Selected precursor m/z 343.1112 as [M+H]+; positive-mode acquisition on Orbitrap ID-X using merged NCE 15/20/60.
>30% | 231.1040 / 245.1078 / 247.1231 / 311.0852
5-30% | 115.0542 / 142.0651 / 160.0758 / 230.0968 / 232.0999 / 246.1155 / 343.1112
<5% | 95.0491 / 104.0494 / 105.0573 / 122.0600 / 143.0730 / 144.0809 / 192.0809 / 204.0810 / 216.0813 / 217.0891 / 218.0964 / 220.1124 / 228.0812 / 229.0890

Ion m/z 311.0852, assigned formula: C17H15N2O2S+. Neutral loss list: CH4O (methanol) to 311.0852. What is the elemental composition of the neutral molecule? C18H18N2O3S. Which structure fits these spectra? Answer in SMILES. COCc1ccccc1NS(=O)(=O)c1cccc2cc(C)cnc12.
